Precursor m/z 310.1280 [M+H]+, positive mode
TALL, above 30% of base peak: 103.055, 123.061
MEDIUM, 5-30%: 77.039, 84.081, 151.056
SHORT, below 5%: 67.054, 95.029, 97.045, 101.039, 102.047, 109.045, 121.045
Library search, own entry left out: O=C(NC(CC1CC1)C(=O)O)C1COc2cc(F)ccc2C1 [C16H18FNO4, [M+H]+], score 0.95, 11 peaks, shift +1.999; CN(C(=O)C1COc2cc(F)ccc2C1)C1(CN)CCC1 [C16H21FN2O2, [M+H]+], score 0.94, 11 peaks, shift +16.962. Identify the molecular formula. C16H20FNO2S. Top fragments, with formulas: 151.056 C9H8FO+; 123.061 C8H8F+; 103.055 C8H7+; 102.047 C8H6+; 84.081 C5H10N+; 77.039 C6H5+. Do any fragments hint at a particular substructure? 109.045 = fluorobenzyl, 77.039 = phenyl. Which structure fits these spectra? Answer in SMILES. CSC1(CNC(=O)C2COc3cc(F)ccc3C2)CCC1. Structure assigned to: 7-fluoro-N-{[1-(methylsulfanyl)cyclobutyl]methyl}-3,4-dihydro-2H-1-benzopyran-3-carboxamide. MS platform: Bruker timsTOF Pro 2. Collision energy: 60 eV. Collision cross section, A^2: 168.9.
